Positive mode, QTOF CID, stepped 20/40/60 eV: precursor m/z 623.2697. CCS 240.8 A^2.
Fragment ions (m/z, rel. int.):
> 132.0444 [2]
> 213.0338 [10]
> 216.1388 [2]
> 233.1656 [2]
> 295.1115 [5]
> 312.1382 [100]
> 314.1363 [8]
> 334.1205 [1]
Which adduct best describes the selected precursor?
[2M+H]+
Which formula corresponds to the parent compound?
C14H21N3O3S
Substructures:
amide; sulfonamide; benzene ring; piperidine
What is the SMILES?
CC1CCCCN1C(=O)c1ccc(CNS(N)(=O)=O)cc1
